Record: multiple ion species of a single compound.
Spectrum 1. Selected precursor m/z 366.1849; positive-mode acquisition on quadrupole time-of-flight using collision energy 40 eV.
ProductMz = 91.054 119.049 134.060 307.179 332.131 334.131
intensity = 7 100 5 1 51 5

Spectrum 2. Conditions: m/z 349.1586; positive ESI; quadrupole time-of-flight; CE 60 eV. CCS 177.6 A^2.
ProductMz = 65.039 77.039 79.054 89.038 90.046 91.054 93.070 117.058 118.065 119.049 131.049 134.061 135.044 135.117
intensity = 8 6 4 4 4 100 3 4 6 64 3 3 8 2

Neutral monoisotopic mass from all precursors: 348.1511 from 366.1849 as [M+NH4]+, 348.1513 from 349.1586 as [M+H]+.
Formula:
C18H24N2O3S
Major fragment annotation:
from the [M+NH4]+ precursor, 332.131 C18H22NO3S+; 134.060 C8H8NO+; 119.049 C8H7O+; 91.054 C7H7+
Give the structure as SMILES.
CC1(C)C2CCC13CS(=O)(=O)N(Cc1cccc(C(N)=O)c1)C3C2
